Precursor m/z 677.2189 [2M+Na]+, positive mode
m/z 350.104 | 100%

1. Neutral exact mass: 327.1140
2. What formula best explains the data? C15H21NO5S
3. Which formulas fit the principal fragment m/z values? 350.104 C15H21NNaO5S+
4. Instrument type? Bruker timsTOF Pro 2
5. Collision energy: 20 eV
6. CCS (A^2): 262.5
